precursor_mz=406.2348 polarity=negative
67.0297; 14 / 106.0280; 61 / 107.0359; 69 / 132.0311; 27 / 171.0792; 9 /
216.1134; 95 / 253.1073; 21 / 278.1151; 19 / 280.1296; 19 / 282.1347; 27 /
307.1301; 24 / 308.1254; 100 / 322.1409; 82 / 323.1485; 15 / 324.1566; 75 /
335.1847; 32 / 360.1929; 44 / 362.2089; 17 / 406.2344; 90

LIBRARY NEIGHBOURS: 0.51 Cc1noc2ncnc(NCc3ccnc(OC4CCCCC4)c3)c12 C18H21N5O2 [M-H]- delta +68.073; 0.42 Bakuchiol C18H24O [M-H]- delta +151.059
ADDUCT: [M-H]-
FORMULA: C22H29N7O
RDBE: 12
SMILES: Cc1cc(N2CCOCC2)ccc1Nc1nc(NC2CCCCC2)c2[nH]cnc2n1
INSTRUMENT: Orbitrap ID-X
COLLISION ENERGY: NCE 60%
